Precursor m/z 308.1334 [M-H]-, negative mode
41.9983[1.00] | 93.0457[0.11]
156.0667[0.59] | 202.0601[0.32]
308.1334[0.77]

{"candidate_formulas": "C9H23N7OS2 (+0.4 ppm), C16H23NO3S (+2.6 ppm), C12H22F2N3O2P (-3.5 ppm), C13H22ClF2N3O (-4.1 ppm); 10 CHNOPSFCl formulas within 5 ppm", "formula": "C16H23NO3S", "diagnostic_ions": "41.9983 = cyanate", "rdbe": "6", "smiles": "O=C(NCC1(O)CCOCC1)C1(c2cccs2)CCCC1", "instrument": "Orbitrap ID-X", "collision_energy": "NCE 30"}
